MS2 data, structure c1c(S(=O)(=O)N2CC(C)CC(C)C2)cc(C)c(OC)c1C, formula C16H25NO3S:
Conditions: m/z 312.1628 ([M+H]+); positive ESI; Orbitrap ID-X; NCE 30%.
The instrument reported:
mz,intensity,formula
79.054,32,C6H7+
98.096,74,C6H12N+
105.070,204,C8H9+
107.085,65,C8H11+
112.112,545,C7H14N+
113.120,63,C7H15N+
117.070,24,C9H9+
123.080,88,C8H11O+
135.081,31,C9H11O+
151.075,199,
153.091,193,
199.042,999,C9H11O3S+
312.163,163,C16H26NO3S+
